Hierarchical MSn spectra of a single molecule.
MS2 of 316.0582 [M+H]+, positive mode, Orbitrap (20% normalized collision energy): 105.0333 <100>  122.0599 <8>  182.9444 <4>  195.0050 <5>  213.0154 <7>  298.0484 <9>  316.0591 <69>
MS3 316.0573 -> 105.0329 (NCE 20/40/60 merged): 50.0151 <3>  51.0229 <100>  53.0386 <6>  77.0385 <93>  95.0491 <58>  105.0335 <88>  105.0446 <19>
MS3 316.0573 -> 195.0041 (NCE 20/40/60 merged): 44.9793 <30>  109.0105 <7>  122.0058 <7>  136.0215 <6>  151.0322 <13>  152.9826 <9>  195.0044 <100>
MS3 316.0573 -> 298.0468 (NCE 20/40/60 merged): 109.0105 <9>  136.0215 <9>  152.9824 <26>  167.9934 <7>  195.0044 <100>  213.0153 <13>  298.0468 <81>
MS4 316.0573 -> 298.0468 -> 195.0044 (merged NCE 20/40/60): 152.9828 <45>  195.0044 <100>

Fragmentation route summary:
C15H14N3OS2+ -(C8H9N3S2)-> C7H5O+
C15H14N3OS2+ -(C7H7NO)-> C8H7N2S2+
C15H14N3OS2+ -(H2O)-> C15H12N3S2+ -(C7H5N)-> C8H7N2S2+
Formula	C15H13N3OS2
Smiles	Cc1sc(NC(=S)NC(=O)c2ccccc2)c(C#N)c1C
Name	N-benzoyl-N'-(3-cyano-4,5-dimethyl-2-thienyl)thiourea
